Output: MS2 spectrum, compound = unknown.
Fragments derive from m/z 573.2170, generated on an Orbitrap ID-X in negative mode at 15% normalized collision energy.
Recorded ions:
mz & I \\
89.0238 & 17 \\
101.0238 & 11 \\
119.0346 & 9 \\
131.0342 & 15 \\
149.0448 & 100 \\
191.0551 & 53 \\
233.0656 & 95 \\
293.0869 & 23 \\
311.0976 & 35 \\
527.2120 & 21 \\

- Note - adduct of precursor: [M+HCOO]-
- Molecular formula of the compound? C25H36O12
- Tentative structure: OCC=CC#CC#CC=CCCC(CCO)OC1OC(CO)C(O)C(O)C1OC1OCC(O)C(O)C1O
- Chemical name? Coreoside b
